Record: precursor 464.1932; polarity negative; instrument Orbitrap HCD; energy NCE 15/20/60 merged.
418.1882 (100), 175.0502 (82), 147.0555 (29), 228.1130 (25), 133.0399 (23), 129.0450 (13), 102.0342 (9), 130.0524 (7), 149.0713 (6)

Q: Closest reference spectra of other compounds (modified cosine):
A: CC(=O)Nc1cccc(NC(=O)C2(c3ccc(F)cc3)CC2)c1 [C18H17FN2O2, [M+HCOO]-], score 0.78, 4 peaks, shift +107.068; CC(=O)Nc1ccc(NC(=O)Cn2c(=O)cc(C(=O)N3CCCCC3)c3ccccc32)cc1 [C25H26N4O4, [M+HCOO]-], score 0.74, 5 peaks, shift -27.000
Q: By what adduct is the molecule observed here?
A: [M+HCOO]-
Q: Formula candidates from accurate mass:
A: C23H25N5O3 (-1.8 ppm), C15H27ClFN9O2 (-2.5 ppm), C21H24F3N5O (+4.1 ppm), C18H34ClF3NO2P (-4.2 ppm); 54 CHNOPSFCl formulas within 5 ppm
Q: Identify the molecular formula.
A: C23H25N5O3
Q: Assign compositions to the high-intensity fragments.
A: 228.1130 C13H14N3O-; 175.0502 C9H7N2O2-; 149.0713 C8H9N2O-; 147.0555 C8H7N2O-; 133.0399 C7H5N2O-; 129.0450 C8H5N2-; 102.0342 C7H4N-
Q: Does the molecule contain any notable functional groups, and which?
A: amide, benzene ring, piperidine, pyrazole
Q: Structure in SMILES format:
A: CC(=O)Nc1ccc(NC(=O)Cn2nc(C(=O)N3CCCCC3)c3ccccc32)cc1
Q: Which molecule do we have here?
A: N-(4-ACETAMIDOPHENYL)-2-[3-(PIPERIDINE-1-CARBONYL)-1H-INDAZOL-1-YL]ACETAMIDE
